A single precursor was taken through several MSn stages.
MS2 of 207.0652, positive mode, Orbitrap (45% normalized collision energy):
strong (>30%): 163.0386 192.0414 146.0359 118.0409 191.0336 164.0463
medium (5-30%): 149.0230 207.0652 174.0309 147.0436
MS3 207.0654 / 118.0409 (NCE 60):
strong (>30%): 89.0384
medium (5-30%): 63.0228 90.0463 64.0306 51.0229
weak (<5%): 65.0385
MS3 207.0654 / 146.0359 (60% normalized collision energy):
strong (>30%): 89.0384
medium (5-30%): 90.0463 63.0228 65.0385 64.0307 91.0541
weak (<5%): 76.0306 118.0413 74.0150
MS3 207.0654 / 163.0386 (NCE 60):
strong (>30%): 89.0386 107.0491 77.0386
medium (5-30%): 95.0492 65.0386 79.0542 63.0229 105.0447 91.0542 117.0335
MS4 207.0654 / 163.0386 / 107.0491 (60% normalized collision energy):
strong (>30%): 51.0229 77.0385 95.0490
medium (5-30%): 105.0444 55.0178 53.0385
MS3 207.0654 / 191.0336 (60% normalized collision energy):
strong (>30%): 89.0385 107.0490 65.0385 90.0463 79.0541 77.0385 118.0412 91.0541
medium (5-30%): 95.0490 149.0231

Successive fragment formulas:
C11H11O4+, minus C3H5O3 gives C8H6O+
C11H11O4+, minus C2H5O2 gives C9H6O2+
C11H11O4+, minus C2H4O gives C9H7O3+, minus C2O2 gives C7H7O+
C11H11O4+, minus CH4 gives C10H7O4+
Question: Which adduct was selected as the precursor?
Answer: [M+H]+
Question: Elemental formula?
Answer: C11H10O4
Question: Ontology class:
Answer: Phenylpropanoids and polyketides / Coumarins and derivatives
Question: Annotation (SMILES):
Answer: c1(OC)ccc2ccc(=O)oc2c1OC
Question: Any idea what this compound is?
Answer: 7,8-Dimethoxycoumarin
Question: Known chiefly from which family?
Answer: Rutaceae
